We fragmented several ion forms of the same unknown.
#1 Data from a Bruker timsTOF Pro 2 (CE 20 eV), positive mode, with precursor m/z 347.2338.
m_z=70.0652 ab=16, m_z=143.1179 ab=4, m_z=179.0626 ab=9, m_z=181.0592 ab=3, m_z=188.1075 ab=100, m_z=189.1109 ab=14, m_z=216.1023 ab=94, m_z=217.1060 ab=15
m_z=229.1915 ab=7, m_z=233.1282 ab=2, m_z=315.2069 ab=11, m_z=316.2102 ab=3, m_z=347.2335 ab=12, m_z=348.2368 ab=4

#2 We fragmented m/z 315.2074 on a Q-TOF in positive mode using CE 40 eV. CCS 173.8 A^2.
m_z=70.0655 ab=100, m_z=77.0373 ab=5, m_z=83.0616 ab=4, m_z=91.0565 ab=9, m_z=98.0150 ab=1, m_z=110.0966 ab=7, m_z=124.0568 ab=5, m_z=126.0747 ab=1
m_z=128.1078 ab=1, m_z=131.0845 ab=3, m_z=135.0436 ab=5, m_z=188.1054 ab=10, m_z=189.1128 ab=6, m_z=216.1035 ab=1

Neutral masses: 346.2265 from 347.2338 as [M+H]+; 346.2263 from 315.2074 as [M+H-CH3OH]+.
Formula: C20H30N2O3
Fragments: from the [M+H]+ precursor, 315.2069 C19H27N2O2+; 229.1915 C12H25N2O2+; 216.1023 C13H14NO2+; 188.1075 C12H14NO+; 70.0652 C4H8N+
Smiles: C(C)(C)(C)C(CNC(=O)C1CCCN1C(=O)Cc1ccccc1)OC
